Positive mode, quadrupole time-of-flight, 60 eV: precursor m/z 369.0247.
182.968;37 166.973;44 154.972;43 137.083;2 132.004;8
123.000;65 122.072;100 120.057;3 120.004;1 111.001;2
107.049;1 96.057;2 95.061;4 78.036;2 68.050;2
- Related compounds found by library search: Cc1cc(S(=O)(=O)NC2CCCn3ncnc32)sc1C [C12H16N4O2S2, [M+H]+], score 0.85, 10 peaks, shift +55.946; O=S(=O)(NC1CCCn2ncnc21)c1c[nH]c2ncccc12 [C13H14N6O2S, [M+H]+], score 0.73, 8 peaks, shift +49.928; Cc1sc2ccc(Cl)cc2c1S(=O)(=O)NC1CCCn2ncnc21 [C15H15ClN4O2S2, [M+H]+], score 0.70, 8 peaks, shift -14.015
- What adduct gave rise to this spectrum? [M+H]+
- Possible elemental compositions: C14H13ClN4O2S2 (+1.6 ppm), C9H11ClFN6O5P (-7.3 ppm), C11H23Cl2O3PS2 (-7.9 ppm), C9H2F6N8O2 (-8.3 ppm); 187 CHNOPSFCl formulas within 10 ppm
- So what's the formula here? C14H13ClN4O2S2
- Structure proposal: O=S(=O)(NC1CCCn2ncnc21)c1csc2ccc(Cl)cc12
- Which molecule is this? 5-chloro-N-{5H,6H,7H,8H-[1,2,4]triazolo[1,5-a]pyridin-8-yl}-1-benzothiophene-3-sulfonamide
